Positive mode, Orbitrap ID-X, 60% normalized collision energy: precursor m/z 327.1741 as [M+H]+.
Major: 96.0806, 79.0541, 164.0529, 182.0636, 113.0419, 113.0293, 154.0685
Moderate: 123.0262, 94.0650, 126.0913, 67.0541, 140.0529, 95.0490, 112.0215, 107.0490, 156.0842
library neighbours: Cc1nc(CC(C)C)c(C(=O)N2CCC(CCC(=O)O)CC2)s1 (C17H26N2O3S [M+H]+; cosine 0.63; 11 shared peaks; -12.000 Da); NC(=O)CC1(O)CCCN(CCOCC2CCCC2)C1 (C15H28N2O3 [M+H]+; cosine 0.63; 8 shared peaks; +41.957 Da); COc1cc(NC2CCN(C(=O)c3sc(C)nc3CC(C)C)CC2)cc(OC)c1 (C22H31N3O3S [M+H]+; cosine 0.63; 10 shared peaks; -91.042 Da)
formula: C16H26N2O3S
fragments: 182.0636 C9H12NOS+; 164.0529 C9H10NS+; 113.0293 C5H7NS+; 96.0806 C6H10N+; 79.0541 C6H7+
smiles: COCC1(O)CCN(C(=O)c2sc(C)nc2CC(C)C)CC1
